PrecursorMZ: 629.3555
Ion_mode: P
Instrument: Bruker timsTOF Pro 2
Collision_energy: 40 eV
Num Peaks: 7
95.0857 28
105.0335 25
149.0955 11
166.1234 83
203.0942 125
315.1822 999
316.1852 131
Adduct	[2M+H]+
Formula	C17H22N4O2
Fragments	315.1822 C17H23N4O2+; 203.0942 C10H11N4O+
Diagnostic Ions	105.0335 = benzoyl
Rdbe	9
Smiles	O=C(NCc1cn(C2CCCCCC2O)nn1)c1ccccc1
Name	rac-N-({1-[(1R,2R)-2-hydroxycycloheptyl]-1H-1,2,3-triazol-4-yl}methyl)benzamide
